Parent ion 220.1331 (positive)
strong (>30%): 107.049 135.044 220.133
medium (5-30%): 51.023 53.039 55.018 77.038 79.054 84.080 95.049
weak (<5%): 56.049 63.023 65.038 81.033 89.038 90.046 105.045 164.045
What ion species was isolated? [M+H]+. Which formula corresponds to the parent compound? C13H17NO2. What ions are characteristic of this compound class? 84.080 = tetrahydropyridinium (piperidine type), 77.038 = phenyl. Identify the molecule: 4-(piperidin-1-ylmethyl)benzoic acid. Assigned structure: O=C(O)c1ccc(CN2CCCCC2)cc1. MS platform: Orbitrap ID-X, MSn scans merged into one pseudo-MS2. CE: stepped or merged NCE 20/40/45/60.
